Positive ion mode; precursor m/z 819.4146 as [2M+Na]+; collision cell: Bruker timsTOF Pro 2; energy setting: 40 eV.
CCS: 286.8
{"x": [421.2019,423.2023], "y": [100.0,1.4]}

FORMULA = C22H27FN4O2
